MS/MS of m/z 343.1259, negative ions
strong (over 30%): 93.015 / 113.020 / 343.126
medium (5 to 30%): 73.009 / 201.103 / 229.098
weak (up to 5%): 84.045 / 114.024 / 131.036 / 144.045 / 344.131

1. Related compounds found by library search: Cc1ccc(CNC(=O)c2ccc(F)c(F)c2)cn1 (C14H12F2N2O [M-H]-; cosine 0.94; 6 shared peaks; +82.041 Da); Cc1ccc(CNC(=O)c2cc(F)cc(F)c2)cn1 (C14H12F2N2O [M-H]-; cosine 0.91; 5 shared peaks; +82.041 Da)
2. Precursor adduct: [M-H]-
3. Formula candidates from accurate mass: C19H18F2N2O2 (-1.3 ppm), C11H20ClF3N6O (-2.2 ppm), C14H21FN4O3S (+3.9 ppm), C9H19F3N8OS (-6.6 ppm); 72 CHNOPSFCl formulas within 10 ppm
4. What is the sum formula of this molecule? C19H18F2N2O2
5. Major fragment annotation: 229.098 C13H13N2O2-; 113.020 C6H3F2-; 93.015 C6H2F-
6. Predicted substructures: amide; lactam; benzene ring; aryl fluoride
7. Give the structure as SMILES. O=C(NCc1ccccc1CN1CCCC1=O)c1cccc(F)c1F
8. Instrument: Bruker timsTOF Pro 2
9. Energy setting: 20/40/60 eV combined
10. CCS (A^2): 179.4
